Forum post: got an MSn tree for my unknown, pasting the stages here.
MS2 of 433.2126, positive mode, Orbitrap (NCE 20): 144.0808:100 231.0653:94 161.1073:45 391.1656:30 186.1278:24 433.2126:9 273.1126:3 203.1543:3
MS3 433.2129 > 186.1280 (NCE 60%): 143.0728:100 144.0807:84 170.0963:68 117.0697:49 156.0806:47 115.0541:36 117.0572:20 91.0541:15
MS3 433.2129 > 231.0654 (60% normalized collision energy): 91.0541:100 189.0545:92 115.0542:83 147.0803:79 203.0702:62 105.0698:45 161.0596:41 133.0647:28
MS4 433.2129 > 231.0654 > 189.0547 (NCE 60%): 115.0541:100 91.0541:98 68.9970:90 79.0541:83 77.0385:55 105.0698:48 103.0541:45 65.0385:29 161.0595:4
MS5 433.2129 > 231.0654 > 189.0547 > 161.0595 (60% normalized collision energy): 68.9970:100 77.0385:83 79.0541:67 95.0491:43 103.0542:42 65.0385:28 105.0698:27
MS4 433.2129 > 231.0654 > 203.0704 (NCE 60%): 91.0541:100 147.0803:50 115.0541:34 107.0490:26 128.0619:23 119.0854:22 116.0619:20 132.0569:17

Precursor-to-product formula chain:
C26H29N2O4+ -(C13H18N2)-> C13H11O4+ -(C2H2O)-> C11H9O3+ -(CO)-> C10H9O2+
C26H29N2O4+ -(C13H18N2)-> C13H11O4+ -(CO)-> C12H11O3+
ADDUCT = [M+H]+
FORMULA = C26H28N2O4
SMILES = Cc1cc(=O)oc2cc(OC(C)C)c(CCC(=O)NCCc3c[nH]c4ccccc34)cc12
